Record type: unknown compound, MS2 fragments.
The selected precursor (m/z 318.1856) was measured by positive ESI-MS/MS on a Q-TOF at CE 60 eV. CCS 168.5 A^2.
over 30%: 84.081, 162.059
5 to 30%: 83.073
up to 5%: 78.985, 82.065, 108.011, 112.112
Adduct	[M+H]+
Formula	C14H27N3O3S
Smiles	CC(N)C1CCCN(C(=O)C2CCCCN2S(C)(=O)=O)C1
